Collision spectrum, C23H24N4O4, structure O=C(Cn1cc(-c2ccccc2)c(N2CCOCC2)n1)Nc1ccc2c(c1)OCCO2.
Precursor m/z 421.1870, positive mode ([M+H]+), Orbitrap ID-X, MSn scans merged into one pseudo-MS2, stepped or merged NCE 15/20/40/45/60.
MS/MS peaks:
ABUNDANT, over 30% | 242.1290	421.1865
LESS ABUNDANT, 5 to 30% | 171.0917	198.1028
LOW ABUNDANCE, up to 5% | 103.0541	130.0650	157.0760	197.0950
